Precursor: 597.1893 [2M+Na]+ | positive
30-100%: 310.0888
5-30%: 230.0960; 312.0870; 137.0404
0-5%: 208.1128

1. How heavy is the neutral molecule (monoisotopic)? 287.0991
2. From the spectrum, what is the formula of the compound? C13H18FNO3S
3. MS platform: Bruker timsTOF Pro 2
4. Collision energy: stepped 20/40/60 eV
5. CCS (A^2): 231.3
